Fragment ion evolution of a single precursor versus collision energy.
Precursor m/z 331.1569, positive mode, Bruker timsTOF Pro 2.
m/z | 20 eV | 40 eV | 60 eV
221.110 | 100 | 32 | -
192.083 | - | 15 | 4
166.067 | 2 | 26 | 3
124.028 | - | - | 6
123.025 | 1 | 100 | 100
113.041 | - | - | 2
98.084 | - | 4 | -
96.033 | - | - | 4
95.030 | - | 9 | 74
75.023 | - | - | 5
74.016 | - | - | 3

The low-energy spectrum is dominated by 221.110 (C12H14FN2O+), the high-energy spectrum by 123.025 (C7H4FO+).
Which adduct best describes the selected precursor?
[M+H]+
Formula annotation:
C17H19FN4O2
Give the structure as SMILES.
O=C(c1cccc(F)c1)N1CCN(Cc2nc(C3CC3)no2)CC1
